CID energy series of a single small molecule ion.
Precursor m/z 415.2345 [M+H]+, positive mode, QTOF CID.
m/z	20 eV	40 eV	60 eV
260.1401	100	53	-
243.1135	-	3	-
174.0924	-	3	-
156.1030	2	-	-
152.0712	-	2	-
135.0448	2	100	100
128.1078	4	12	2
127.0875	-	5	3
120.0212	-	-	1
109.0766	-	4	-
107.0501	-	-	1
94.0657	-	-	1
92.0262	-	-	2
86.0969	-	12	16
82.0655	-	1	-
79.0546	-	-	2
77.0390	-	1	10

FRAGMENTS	260.1401 C14H18N3O2+, 128.1078 C7H14NO+, 86.0969 C5H12N+
FORMULA	C22H30N4O4
SMILES	CCC(C)C(NC(C)=O)C(=O)N1CCC(c2noc(-c3ccccc3OC)n2)CC1
